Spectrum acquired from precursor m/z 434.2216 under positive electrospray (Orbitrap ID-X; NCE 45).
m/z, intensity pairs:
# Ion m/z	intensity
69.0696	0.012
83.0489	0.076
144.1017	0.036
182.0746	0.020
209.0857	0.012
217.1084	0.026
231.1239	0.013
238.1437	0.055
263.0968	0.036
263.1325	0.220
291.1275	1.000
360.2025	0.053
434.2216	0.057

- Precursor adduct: [M+H]+
- Determine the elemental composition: C21H31N5O3S
- Assign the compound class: Organoheterocyclic compounds / Azaspirodecane derivatives
- Inferred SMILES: C1CC(C(=O)N2CCC3(CC2)OCCO3)CCN1c1cnc(N2CCSCC2)nc1
- Can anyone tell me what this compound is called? 8-{1-[2-(THIOMORPHOLIN-4-YL)PYRIMIDIN-5-YL]PIPERIDINE-4-CARBONYL}-1,4-DIOXA-8-AZASPIRO[4.5]DECANE
